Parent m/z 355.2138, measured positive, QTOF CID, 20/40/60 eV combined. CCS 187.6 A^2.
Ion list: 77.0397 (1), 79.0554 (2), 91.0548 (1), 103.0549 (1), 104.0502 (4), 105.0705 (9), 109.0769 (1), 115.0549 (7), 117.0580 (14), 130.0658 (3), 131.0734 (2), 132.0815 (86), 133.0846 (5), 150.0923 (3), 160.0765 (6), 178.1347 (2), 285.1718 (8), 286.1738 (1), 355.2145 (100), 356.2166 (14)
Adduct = [M+H]+
Candidate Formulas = C20H26N4O2 (+2.7 ppm), C16H34O6S (-3.1 ppm), C20H34OS2 (+4.0 ppm), C15H32FN2O4P (-5.2 ppm), C17H27F5N2 (-8.2 ppm); 37 CHNOPSFCl formulas within 10 ppm
Formula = C20H26N4O2
Fragments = 285.1718 C16H21N4O+, 160.0765 C10H10NO+, 150.0923 C9H12NO+, 132.0815 C9H10N+, 130.0658 C9H8N+, 117.0580 C8H7N+, 115.0549 C9H7+, 104.0502 C7H6N+
Smiles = CC(C)c1nc(C2CCCN(C(=O)c3ccc4c(n3)CCCC4)C2)no1
Name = 2-{3-[5-(propan-2-yl)-1,2,4-oxadiazol-3-yl]piperidine-1-carbonyl}-5,6,7,8-tetrahydroquinoline
